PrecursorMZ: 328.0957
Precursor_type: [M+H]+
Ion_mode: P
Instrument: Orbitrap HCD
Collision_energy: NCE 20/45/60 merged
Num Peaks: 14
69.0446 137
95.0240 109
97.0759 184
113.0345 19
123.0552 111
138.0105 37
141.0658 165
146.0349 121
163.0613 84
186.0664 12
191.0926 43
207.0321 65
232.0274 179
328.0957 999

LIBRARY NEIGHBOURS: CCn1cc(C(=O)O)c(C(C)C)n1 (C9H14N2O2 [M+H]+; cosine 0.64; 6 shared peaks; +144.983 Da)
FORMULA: C16H14ClN5O
FRAGMENTS: 232.0274 C11H7ClN3O+, 97.0759 C5H9N2+, 69.0446 C3H5N2+
RDBE: 12
SMILES: CCn1ccc(C(=O)Nc2cnc(-c3cccc(Cl)c3)nc2)n1
NAME: N-[2-(3-chlorophenyl)pyrimidin-5-yl]-1-ethyl-1H-pyrazole-3-carboxamide
